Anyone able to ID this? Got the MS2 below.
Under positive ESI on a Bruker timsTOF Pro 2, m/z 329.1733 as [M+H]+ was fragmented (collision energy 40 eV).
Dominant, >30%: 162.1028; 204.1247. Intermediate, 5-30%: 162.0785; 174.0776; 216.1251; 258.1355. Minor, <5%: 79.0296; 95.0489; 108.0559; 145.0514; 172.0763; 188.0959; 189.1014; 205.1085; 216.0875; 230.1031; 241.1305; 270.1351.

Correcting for [M+H]+, the parent compound comes out at 329.1733 - 1.0073 = 328.1660 Da.
41 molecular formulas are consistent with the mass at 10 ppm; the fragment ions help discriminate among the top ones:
C14H25N4O3P -1.2 ppm, 98%
C15H25ClN4O2 -1.8 ppm, 95%
C16H20N6O2 +3.8 ppm, 100%
C15H24N2O6 +7.9 ppm, 97%
Parsimony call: C16H20N6O2 (+3.8 ppm, RDBE 10) beats C14H25N4O3P, which covers the fragments equally but needs more heteroatom kinds.
Sub-formulas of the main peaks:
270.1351 C14H16N5O+, loss of C2H5NO
258.1355 C13H16N5O+, loss of C3H5NO
216.1251 C11H14N5+, loss of C5H7NO2
204.1247 C10H14N5+, loss of C6H7NO2
174.0776 C8H8N5+, loss of C8H13NO2
162.1028 C9H12N3+, loss of C7H9N3O2
162.0785 C7H8N5+, loss of C9H13NO2
Thus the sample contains 1-acetyl-N-[3-(propan-2-yl)-1-(pyrimidin-2-yl)-1H-pyrazol-5-yl]azetidine-3-carboxamide (C16H20N6O2), drawn as CC(=O)N1CC(C(=O)Nc2cc(C(C)C)nn2-c2ncccn2)C1.
